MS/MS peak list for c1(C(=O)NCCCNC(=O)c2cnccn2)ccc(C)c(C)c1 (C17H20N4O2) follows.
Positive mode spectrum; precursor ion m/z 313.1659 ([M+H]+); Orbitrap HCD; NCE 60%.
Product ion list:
>30%: 105.0700 [C8H9+], 133.0650 [C9H9O+]
5-30%: 79.0542, 123.0806, 133.0762
<5%: 103.0541 [C8H7+]
